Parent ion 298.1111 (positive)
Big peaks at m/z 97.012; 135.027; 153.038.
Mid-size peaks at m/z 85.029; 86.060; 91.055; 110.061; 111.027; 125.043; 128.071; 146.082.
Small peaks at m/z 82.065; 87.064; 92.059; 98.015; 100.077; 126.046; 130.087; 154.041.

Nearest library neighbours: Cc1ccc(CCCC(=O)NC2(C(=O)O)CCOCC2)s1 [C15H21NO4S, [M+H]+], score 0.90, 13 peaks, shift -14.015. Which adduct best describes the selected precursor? [M+H]+. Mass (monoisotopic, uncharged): 297.1035. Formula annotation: C14H19NO4S. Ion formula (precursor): C14H20NO4S+. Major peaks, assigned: 153.038 C8H9OS+; 146.082 C6H12NO3+; 135.027 C8H7S+; 128.071 C6H10NO2+; 125.043 C7H9S+; 111.027 C6H7S+; 97.012 C5H5S+; 86.060 C4H8NO+. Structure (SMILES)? O=C(O)CC1CN(C(=O)CCCc2cccs2)CCO1. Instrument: Bruker timsTOF Pro 2. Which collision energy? 40 eV. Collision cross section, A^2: 163.6.
